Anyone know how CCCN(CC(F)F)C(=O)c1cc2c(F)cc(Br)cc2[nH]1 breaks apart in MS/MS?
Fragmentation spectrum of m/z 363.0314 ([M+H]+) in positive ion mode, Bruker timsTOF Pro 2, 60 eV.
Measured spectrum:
88.019 | 16 C3H3FNO+ / 106.023 | 4 C4H4F2O+ / 108.025 | 4 C3H4F2NO+ / 133.033 | 10 C8H4FN+ / 135.048 | 19 C8H6FN+ / 161.032 | 3 / 184.940 | 100 / 211.951 | 34 C8H4BrFN+ / 239.947 | 14 C9H4BrFNO+
Ion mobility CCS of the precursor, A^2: 171.6
